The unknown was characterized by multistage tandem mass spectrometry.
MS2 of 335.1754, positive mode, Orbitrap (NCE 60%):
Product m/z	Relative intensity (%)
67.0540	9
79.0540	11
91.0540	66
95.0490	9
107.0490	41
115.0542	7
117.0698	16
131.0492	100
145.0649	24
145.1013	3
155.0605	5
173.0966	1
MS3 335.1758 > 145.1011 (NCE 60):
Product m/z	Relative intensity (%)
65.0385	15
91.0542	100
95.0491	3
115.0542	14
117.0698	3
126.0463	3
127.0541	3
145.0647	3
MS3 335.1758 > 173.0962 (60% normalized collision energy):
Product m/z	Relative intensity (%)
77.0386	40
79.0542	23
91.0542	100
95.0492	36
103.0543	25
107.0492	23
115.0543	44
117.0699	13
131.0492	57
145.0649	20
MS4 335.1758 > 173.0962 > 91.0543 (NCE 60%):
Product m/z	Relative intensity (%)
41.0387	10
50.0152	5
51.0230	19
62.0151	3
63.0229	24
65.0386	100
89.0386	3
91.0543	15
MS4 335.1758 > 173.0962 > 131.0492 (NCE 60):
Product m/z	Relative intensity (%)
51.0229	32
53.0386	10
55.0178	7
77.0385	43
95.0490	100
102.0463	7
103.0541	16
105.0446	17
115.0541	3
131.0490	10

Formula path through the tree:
C21H23N2O2+ -(C10H10N2O2)-> C11H13+
C21H23N2O2+ -(C9H10N2O)-> C12H13O+ -(C5H6O)-> C7H7+
C21H23N2O2+ -(C9H10N2O)-> C12H13O+ -(C3H6)-> C9H7O+
ADDUCT: [M+H]+
FORMULA: C21H22N2O2
SMILES: N#Cc1ccc(OCCNC2CC3(CCC3)Oc3ccccc32)cc1
